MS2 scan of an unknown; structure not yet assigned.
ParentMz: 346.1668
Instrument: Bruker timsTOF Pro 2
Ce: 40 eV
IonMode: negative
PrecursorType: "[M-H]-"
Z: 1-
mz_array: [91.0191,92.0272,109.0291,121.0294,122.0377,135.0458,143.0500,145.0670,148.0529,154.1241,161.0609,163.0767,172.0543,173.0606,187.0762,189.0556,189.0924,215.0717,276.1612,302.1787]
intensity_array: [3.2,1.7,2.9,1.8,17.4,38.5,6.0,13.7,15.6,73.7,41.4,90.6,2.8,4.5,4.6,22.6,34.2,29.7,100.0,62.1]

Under [M-H]-, neutral M equals 346.1668 + 1.0073 = 347.1741 Da.
The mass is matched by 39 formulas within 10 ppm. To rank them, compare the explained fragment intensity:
C19H25NO5 +2.3 ppm, 100%
C17H22FN5O2 -4.8 ppm, 100%
C18H26N3O2P -6.3 ppm, 100%
Result: C19H25NO5 (+2.3 ppm, RDBE 8). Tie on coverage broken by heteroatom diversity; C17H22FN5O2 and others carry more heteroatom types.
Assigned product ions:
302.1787 C18H24NO3-, loss of carbon dioxide (CO2)
276.1612 C16H22NO3-, loss of C3H2O2
215.0717 C13H11O3-, loss of C6H13NO2
189.0924 C12H13O2-, loss of C7H11NO3
189.0556 C11H9O3-, loss of C8H15NO2
163.0767 C10H11O2-, loss of C9H13NO3
161.0609 C10H9O2-, loss of C9H15NO3
154.1241 C9H16NO-, loss of C10H8O4
135.0458 C8H7O2-, loss of C11H17NO3
Thus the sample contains 2-(2,3-dihydro-1,4-benzodioxin-5-yl)-1-(2,2-dimethylpropyl)-6-oxopiperidine-3-carboxylic acid (C19H25NO5), drawn as CC(C)(C)CN1C(=O)CCC(C(=O)O)C1c1cccc2c1OCCO2.
